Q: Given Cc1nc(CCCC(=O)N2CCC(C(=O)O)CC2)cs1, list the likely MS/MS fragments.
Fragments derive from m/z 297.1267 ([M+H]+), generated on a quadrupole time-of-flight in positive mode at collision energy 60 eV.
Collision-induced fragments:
* mz:70.9959 int:14
* mz:82.0657 int:6
* mz:84.0032 int:4
* mz:84.0813 int:6
* mz:85.0106 int:5
* mz:97.0114 int:6
* mz:99.0270 int:18
* mz:112.0223 int:87
* mz:112.0767 int:5
* mz:126.0380 int:2
* mz:140.0537 int:100
* mz:168.0496 int:2
Collision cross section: 169.7
